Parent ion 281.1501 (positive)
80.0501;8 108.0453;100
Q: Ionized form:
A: [M+H]+
Q: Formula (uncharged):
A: C14H20N2O4
Q: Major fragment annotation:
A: 108.0453 C6H6NO+, 80.0501 C5H6N+
Q: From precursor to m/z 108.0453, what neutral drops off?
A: C8H15NO3
Q: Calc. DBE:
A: 6
Q: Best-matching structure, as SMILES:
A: Cn1cccc1C(=O)N(CCC(=O)O)C1CCOCC1
Q: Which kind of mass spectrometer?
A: Bruker timsTOF Pro 2
Q: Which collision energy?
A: 40 eV
Q: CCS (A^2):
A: 161.8
